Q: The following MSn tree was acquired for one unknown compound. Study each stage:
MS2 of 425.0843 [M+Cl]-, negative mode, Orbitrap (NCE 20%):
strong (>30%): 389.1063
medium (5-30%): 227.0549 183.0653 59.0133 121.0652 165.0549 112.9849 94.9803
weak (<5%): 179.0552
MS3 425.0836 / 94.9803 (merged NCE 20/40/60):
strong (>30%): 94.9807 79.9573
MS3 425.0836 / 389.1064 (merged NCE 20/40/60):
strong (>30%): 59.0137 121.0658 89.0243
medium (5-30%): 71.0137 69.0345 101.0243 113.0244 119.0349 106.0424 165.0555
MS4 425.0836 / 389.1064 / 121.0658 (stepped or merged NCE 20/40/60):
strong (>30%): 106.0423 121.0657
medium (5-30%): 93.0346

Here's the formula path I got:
C16H22ClO11-, minus ClH gives C16H21O11-, minus C8H12O10 gives C8H9O-
formula	C16H22O11
smiles	CC1OC(=O)CC2C(C(=O)O)=COC(OC3OC(CO)C(O)C(O)C3O)C12
